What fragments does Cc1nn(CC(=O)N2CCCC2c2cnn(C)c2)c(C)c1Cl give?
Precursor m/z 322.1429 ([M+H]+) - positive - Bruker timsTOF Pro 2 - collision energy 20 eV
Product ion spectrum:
mz: [135.0920, 143.0373, 171.0323, 212.0961, 240.0904, 322.1437]
height: [41, 71, 13, 4, 100, 68]
ion: ["C8H11N2+", "C6H8ClN2+", "C7H8ClN2O+", "C10H15ClN3+", "C11H15ClN3O+", "C15H21ClN5O+"]
Ion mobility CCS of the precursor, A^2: 174.1
